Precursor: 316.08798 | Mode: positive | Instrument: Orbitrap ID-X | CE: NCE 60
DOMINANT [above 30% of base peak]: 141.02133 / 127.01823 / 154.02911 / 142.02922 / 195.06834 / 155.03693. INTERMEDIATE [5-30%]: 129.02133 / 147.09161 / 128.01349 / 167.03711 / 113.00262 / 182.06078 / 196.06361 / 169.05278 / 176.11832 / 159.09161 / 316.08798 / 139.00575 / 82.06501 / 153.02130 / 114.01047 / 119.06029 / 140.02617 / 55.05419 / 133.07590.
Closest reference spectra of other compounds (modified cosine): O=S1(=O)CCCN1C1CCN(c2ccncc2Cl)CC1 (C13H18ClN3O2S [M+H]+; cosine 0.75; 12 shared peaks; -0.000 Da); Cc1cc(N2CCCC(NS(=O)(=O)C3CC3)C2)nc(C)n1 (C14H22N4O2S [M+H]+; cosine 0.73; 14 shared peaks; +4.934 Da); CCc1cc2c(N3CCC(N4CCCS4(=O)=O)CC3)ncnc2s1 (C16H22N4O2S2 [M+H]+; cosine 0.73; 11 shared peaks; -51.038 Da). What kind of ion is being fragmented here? [M+H]+. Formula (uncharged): C13H18ClN3O2S. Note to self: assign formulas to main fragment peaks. 196.06361 C9H11ClN3+; 195.06834 C10H12ClN2+; 169.05278 C8H10ClN2+; 167.03711 C8H8ClN2+; 155.03693 C7H8ClN2+; 147.09161 C9H11N2+; 141.02133 C6H6ClN2+; 129.02133 C5H6ClN2+. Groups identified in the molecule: sulfonamide, pyridine, piperidine, aryl chloride. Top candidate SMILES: C1CCC(NS(=O)(=O)C2CC2)CN1c1ccncc1Cl.
